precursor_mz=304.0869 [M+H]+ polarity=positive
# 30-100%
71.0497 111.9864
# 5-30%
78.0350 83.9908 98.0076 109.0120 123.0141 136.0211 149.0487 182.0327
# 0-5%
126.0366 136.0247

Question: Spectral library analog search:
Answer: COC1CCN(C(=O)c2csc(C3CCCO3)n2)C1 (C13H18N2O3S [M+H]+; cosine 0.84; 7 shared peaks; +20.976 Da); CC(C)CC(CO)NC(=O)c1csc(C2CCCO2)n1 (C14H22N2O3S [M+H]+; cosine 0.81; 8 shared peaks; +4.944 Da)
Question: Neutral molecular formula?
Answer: C13H13N5O2S
Question: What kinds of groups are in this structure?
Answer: amide; nitrile; pyrazole; thiazole
Question: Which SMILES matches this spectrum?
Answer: Cn1cc(C#N)c(NC(=O)c2csc(C3CCCO3)n2)n1
Question: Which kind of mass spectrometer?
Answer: Bruker timsTOF Pro 2
Question: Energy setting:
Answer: 60 eV
Question: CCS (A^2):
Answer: 169.7
